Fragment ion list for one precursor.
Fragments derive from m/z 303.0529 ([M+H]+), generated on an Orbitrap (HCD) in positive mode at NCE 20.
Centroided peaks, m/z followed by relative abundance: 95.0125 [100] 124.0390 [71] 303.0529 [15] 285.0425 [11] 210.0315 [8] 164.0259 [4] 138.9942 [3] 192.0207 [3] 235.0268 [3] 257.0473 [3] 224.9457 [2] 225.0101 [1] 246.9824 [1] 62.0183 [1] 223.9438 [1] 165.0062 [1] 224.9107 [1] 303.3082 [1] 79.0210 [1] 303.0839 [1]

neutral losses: H2O (water) to 285.0425
formula: C15H11ClN2O3
groups: amide; benzene ring; furan; aryl chloride
smiles: O=C(NCc1cc(-c2ccc(Cl)cc2)on1)c1ccco1
